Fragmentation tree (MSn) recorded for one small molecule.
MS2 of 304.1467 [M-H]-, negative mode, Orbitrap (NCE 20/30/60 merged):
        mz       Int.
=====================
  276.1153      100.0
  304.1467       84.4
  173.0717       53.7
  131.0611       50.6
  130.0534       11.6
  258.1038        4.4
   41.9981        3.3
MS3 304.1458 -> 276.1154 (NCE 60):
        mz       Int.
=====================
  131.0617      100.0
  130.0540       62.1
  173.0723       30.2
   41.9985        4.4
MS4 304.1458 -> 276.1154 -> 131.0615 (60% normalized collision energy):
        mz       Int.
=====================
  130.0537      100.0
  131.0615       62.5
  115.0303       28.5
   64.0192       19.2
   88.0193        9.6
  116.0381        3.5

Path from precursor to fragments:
C19H18N3O- -(C2H4)-> C17H14N3O- -(C9H7NO)-> C8H7N2-
FORMULA	C19H19N3O
SMILES	Cc1nc2c(C(=O)NC3(c4ccccc4)CCC3)cccc2[nH]1
